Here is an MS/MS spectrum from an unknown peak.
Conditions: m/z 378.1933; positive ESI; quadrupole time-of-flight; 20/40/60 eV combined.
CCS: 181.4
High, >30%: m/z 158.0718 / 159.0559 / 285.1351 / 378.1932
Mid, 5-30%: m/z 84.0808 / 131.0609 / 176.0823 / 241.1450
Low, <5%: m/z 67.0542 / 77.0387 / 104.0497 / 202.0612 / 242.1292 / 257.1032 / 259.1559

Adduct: [M+H]+
Neutral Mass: 377.1852
Precursor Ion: C21H24N5O2+
Fragments: 285.1351 C15H17N4O2+; 259.1559 C14H19N4O+; 241.1450 C14H17N4+; 176.0823 C9H10N3O+; 159.0559 C9H7N2O+; 158.0718 C9H8N3+; 131.0609 C8H7N2+; 84.0808 C5H10N+
Diagnostic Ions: 84.0808 = tetrahydropyridinium (piperidine type); 77.0387 = phenyl
Formula: C21H23N5O2
Rdbe: 13
Groups: amide, urea, benzene ring, pyridine, piperidine, imidazole
Smiles: Cc1ccn2cc(C(=O)NC3CCN(C(=O)Nc4ccccc4)CC3)nc2c1
